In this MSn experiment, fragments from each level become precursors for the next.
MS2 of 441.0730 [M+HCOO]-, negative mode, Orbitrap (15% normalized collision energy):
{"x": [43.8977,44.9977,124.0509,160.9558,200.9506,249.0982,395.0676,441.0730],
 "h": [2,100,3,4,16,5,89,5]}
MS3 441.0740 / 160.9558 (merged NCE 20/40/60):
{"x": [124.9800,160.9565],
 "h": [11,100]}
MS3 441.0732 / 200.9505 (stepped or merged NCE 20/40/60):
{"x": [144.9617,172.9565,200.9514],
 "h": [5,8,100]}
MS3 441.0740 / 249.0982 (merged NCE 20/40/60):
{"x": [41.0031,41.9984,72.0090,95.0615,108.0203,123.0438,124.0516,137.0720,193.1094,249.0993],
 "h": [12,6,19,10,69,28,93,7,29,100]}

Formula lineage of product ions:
C18H19Cl2N4O5-, minus C12H16N4O4 gives C6H3Cl2O-
C18H19Cl2N4O5-, minus C10H16N4O3 gives C8H3Cl2O2-
C18H19Cl2N4O5-, minus C7H6Cl2O2 gives C11H13N4O3-
Q: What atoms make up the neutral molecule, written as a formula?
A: C17H18Cl2N4O3
Q: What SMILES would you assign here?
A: CC(=O)Nc1cnn(C2CCN(C(=O)COc3ccc(Cl)cc3Cl)C2)c1
